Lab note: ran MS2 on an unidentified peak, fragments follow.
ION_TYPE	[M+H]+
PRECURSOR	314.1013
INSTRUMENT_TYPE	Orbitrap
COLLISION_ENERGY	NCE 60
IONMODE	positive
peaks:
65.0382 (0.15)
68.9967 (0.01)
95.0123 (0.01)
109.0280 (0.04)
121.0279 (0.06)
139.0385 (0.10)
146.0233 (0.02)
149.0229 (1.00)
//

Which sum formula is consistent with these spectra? C17H15NO5. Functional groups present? ester; amide; benzene ring. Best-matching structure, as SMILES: CCOC(=O)c1ccccc1NC(=O)c1ccc2c(c1)OCO2.
